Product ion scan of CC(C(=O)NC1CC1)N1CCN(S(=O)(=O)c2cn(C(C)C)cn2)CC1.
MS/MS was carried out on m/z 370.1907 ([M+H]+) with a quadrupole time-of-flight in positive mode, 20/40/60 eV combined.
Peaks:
mz <- c(97.077, 99.092, 111.092, 112.100, 113.108, 173.039, 174.035, 216.081, 285.139, 370.191)
intensity <- c(4, 3, 6, 3, 3, 5, 2, 4, 100, 53)
